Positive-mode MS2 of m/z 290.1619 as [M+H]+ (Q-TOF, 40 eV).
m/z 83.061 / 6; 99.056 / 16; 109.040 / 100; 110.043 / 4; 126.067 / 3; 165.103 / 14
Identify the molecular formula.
C14H19N5O2
Formula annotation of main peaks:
165.103 C9H13N2O+; 109.040 C5H5N2O+; 99.056 C4H7N2O+; 83.061 C4H7N2+
In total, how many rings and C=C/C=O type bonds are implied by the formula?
8
Proposed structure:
Cc1nnc(CC2CCC(NC(=O)c3ccnn3C)C2)o1
